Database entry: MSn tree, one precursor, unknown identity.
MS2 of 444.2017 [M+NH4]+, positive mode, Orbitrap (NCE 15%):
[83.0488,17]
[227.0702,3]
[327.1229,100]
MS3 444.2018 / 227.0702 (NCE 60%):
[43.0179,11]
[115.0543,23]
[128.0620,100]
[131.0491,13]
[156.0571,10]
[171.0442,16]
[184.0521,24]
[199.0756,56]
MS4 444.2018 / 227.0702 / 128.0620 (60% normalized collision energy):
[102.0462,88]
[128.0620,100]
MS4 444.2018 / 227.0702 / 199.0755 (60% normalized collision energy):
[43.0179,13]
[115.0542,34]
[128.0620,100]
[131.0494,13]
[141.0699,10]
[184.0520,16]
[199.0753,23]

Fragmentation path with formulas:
C24H30NO7+, minus C10H19NO4 gives C14H11O3+, minus C4H3O3 gives C10H8+
C24H30NO7+, minus C10H19NO4 gives C14H11O3+, minus CO gives C13H11O2+
Question: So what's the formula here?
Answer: C24H26O7
Question: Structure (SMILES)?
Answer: CC(C)=CC(=O)OC1c2c(ccc3ccc(=O)oc23)OC(C)(C)C1OC(=O)C=C(C)C
Question: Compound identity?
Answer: [8,8-dimethyl-9-(3-methylbut-2-enoyloxy)-2-oxo-9,10-dihydropyrano[2,3-f]chromen-10-yl] 3-methylbut-2-enoate
Question: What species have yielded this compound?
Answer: Glehnia littoralis
